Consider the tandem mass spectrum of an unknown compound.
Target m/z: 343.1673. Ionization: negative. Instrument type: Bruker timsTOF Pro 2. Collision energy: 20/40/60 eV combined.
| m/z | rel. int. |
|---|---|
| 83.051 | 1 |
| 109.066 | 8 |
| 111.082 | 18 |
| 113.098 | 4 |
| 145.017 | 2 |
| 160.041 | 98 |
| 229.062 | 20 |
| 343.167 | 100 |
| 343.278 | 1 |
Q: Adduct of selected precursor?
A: [M-H]-
Q: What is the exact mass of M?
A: 344.1736
Q: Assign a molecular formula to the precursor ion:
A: C19H23N2O4-
Q: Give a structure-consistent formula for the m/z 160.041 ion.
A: C9H6NO2-
Q: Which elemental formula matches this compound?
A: C19H24N2O4
Q: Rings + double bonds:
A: 9
Q: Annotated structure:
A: CC1CCCCC1OCCNC(=O)c1ccc2c(c1)C(=O)N(C)C2=O
